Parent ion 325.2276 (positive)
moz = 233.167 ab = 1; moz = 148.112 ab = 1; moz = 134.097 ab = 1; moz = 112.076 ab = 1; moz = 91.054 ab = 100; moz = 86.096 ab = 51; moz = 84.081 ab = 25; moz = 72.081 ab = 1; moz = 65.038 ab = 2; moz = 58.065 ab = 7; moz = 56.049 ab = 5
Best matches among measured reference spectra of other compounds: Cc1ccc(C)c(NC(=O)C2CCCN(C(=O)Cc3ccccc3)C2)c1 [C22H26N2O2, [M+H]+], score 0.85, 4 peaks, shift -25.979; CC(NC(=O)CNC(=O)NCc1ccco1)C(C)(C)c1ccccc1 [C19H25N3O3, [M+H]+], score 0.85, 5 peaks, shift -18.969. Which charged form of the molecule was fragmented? [M]+. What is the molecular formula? C21H29N2O+. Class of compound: Carboxylic acids and derivatives / Amino acids, peptides, and analogues. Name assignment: Denatonium. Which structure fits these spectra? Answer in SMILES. CC[N+](CC)(CC(=O)Nc1c(C)cccc1C)Cc1ccccc1. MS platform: Orbitrap ID-X. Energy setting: 60% (normalized).
